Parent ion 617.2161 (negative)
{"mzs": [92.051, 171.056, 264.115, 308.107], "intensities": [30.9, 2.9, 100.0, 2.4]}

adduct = [2M-H]-
neutral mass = 309.1113
formula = C17H15N3O3
smiles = Cc1cccc(C(=O)Nc2ccc3c(ccn3CC(=O)O)c2)n1
instrument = Bruker timsTOF Pro 2
collision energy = 60 eV
ccs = 239.5
